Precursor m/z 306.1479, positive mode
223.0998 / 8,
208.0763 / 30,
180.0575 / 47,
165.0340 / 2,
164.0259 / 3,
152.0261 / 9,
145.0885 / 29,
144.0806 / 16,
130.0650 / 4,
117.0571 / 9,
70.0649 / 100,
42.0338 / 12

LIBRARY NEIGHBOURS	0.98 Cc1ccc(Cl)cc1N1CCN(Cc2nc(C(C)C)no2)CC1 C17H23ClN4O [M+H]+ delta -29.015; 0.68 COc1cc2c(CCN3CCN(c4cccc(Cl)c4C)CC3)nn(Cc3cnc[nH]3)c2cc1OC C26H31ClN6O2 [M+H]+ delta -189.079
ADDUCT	[M+H]+
FORMULA	C15H20ClN5
FRAGMENTS	208.0763 C11H13ClN2+, 180.0575 C10H11ClN+, 145.0885 C10H11N+, 144.0806 C10H10N+, 70.0649 C4H8N+
RDBE	8
SMILES	Cc1ccc(Cl)cc1N1CCN(Cc2nncn2C)CC1
INSTRUMENT	Orbitrap ID-X
COLLISION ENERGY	NCE 60
